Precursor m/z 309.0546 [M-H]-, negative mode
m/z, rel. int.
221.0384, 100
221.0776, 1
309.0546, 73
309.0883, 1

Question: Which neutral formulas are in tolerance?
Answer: C11H16F2N2O2S2 (-0.8 ppm), C8H15ClN6O3S (+1.3 ppm), C13H14N2O5S (-1.5 ppm), C12H12FN4O3P (-4.0 ppm), C12H17F2O3PS (+4.7 ppm); 40 CHNOPSFCl formulas within 5 ppm
Question: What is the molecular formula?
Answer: C13H14N2O5S
Question: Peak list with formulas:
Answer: 221.0384 C10H9N2O2S-
Question: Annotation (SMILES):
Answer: N(CC(O)C(=O)O)S(=O)(=O)c1ccc(C)c2ncccc12
Question: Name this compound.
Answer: (2S)-2-hydroxy-3-(8-methylquinoline-5-sulfonamido)propanoic acid
Question: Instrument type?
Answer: Orbitrap ID-X
Question: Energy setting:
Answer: NCE 20
